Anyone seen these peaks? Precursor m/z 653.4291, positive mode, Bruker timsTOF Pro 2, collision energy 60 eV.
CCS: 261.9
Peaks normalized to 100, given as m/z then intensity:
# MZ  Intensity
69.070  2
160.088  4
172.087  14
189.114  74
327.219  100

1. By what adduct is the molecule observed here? [2M+H]+
2. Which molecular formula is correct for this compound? C19H26N4O
3. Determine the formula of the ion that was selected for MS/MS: C38H53N8O2+
4. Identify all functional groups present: amide; benzene ring; long alkyl chain
5. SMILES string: Cn1c(CNC(=O)C2CCCCCCC2)nnc1-c1ccccc1
